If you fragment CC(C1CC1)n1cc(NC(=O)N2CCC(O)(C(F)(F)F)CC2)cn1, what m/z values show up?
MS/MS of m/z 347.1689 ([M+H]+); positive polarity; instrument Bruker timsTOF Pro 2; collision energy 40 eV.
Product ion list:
strong (>30%): 110.035 [C4H4N3O+] 152.069 [C6H9F3N+] 170.080 [C6H11F3NO+] 196.059 [C7H9F3NO2+]
medium (5-30%): 69.070 [C5H9+] 132.062 [C6H8F2N+] 178.098 [C9H12N3O+] 279.107 [C10H14F3N4O2+]
